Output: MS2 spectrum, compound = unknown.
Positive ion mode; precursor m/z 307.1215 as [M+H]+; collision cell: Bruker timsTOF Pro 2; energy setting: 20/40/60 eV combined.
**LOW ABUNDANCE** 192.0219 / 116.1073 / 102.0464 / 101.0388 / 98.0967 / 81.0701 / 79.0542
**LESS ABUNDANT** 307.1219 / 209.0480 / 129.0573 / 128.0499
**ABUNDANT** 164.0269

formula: C16H19ClN2O2
smiles: O=C(Cc1c[nH]c2ccc(Cl)cc12)NC1(CO)CCCC1
